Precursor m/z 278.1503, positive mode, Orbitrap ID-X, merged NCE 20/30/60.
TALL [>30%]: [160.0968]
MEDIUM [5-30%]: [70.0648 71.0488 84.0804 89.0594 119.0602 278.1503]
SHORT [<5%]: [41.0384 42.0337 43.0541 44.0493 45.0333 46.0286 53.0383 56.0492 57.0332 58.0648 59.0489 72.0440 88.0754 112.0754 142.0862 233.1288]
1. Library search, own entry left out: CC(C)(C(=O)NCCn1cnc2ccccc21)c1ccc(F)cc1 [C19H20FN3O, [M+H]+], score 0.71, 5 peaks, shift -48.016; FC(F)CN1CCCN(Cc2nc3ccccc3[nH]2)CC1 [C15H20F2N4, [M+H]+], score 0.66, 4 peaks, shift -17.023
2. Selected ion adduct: [M+H]+
3. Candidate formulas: C14H19N3O3 (+1.4 ppm), C12H21F2N3S (+2.2 ppm), C11H20FN3O4 (-2.7 ppm), C9H20ClN7O (+4.5 ppm); 5 CHNOPSFCl formulas within 5 ppm
4. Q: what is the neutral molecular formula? C14H19N3O3
5. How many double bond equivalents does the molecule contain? 7
6. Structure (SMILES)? CC(O)C(=O)NC(C)(CO)Cn1cnc2ccccc21
